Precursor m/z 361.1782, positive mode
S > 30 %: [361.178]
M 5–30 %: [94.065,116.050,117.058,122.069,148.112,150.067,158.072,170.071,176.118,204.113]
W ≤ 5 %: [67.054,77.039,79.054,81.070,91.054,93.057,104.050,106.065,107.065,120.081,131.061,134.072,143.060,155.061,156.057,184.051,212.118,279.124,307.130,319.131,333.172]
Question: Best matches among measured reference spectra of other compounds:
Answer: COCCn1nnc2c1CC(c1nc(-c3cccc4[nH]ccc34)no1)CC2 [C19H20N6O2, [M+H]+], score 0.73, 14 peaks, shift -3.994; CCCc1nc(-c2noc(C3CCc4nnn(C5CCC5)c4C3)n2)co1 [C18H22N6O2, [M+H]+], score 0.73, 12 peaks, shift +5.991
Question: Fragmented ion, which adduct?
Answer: [M+H]+
Question: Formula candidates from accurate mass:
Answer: C12H24F4N6S (-2.8 ppm), C20H20N6O (+3.0 ppm), C22H29ClS (+8.5 ppm); 66 CHNOPSFCl formulas within 10 ppm
Question: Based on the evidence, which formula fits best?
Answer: C20H20N6O
Question: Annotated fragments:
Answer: 176.118 C10H14N3+; 170.071 C10H8N3+; 158.072 C9H8N3+; 117.058 C8H7N+; 116.050 C8H6N+
Question: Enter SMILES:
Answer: c1cc(-c2noc(C3CCc4nnn(C5CCC5)c4C3)n2)c2cc[nH]c2c1
Question: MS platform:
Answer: Bruker timsTOF Pro 2
Question: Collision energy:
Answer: stepped 20/40/60 eV
Question: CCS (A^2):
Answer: 189.7
